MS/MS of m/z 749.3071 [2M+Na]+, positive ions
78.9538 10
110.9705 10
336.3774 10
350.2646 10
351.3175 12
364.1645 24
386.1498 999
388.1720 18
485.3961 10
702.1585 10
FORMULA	C21H21N3O3
INSTRUMENT	Bruker timsTOF Pro 2
COLLISION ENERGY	60 eV
CCS	269.2
